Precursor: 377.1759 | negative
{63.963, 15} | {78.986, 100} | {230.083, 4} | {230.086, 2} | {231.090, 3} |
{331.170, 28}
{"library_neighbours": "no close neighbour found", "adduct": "[M+HCOO]-", "neutral_mass": "332.1770", "formula": "C15H28N2O4S", "smiles": "CC(C)NC(=O)CCCC(=O)NC1CCCC(S(C)(=O)=O)C1", "name": "N'-(3-methanesulfonylcyclohexyl)-N-(propan-2-yl)pentanediamide", "instrument": "Bruker timsTOF Pro 2", "collision_energy": "40 eV", "ccs": "189.3"}
